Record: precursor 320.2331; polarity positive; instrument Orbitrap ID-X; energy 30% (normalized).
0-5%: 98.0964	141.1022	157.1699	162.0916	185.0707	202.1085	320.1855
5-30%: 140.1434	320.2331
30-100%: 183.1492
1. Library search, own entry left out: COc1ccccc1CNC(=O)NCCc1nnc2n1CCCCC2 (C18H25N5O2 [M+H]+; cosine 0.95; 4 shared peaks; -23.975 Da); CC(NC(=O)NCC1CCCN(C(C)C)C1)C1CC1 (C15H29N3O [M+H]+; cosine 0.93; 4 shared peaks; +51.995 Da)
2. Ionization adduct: [M+H]+
3. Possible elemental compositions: C18H29N3O2 (-0.5 ppm), C11H29N9S (-2.6 ppm), C11H26FN9O (+4.4 ppm); 5 CHNOPSFCl formulas within 5 ppm
4. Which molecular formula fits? C18H29N3O2
5. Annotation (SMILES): CC(C)N1CCC(CNC(=O)NCCOc2ccccc2)CC1
